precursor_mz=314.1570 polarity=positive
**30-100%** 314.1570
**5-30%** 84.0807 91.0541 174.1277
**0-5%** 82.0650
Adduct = [M+H]+
Candidate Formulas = C19H23NOS (-1.0 ppm), C11H25ClFN5S (-1.9 ppm), C12H20FN7S (+3.9 ppm); 12 CHNOPSFCl formulas within 5 ppm
Formula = C19H23NOS
Fragments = 174.1277 C12H16N+; 91.0541 C7H7+; 84.0807 C5H10N+
Diagnostic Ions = 91.0541 = benzyl/tropylium, 84.0807 = tetrahydropyridinium (piperidine type)
Smiles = CSc1ccc(OC2CCN(Cc3ccccc3)CC2)cc1
Instrument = Orbitrap ID-X
Collision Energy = NCE 20%
